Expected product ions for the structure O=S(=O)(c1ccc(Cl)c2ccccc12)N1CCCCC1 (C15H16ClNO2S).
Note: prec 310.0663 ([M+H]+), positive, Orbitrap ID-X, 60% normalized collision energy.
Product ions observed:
#mass/charge|RA|Annotation
84.081|0.77|C5H10N+
179.026|0.29|
189.022|1.00|
